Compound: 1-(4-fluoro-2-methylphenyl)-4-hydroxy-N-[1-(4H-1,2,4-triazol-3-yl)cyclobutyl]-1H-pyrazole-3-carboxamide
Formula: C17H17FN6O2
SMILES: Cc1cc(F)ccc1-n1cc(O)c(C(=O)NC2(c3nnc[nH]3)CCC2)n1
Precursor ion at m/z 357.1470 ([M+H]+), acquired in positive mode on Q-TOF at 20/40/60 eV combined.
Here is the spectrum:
strong (>30%): 122.072 219.057 [C11H8FN2O2+]
medium (5-30%): 78.034 [C5H4N+] 95.061 107.048 109.045 [C7H6F+] 136.056 236.084 [C11H11FN3O2+] 357.148 [C17H18FN6O2+]
weak (<5%): 82.040 [C3H4N3+] 120.056 [C6H6N3+]
CCS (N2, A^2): 190.4
